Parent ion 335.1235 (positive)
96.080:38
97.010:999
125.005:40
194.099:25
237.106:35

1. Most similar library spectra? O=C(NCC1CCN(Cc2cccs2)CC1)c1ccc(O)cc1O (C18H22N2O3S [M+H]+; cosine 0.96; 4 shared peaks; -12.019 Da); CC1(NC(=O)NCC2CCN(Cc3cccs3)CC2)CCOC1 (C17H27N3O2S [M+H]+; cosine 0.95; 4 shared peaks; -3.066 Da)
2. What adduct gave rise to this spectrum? [M+H]+
3. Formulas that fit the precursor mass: C17H22N2OS2 (-3.4 ppm), C11H21F3N2O4S (-3.6 ppm), C13H19FN2O7 (-4.2 ppm); 34 CHNOPSFCl formulas within 5 ppm
4. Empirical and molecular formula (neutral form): C17H22N2OS2
5. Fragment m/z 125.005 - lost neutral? C11H18N2S
6. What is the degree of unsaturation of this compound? 8
7. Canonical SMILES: Cc1csc(C(=O)NCC2CCN(Cc3ccsc3)CC2)c1
8. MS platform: Orbitrap ID-X
9. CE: 45% (normalized)
